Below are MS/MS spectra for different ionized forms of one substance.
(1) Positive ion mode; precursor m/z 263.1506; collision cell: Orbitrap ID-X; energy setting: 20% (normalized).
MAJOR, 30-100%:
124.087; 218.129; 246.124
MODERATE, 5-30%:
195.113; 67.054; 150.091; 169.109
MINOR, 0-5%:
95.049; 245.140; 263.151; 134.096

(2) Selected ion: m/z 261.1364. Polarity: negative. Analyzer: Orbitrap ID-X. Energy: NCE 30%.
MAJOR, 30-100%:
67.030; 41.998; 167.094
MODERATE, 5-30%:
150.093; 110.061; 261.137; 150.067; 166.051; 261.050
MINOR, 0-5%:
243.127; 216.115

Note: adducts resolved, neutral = 262.1433 from 263.1506 as [M+H]+; 262.1437 from 261.1364 as [M-H]-.
From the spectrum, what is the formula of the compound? C13H18N4O2. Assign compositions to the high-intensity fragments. from the [M+H]+ precursor, 246.124 C13H16N3O2+; 218.129 C12H16N3O+; 195.113 C10H15N2O2+; 124.087 C6H10N3+; 67.054 C5H7+. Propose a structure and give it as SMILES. CC(Cn1cccn1)(NC(=O)C1CC=CC1)C(N)=O.
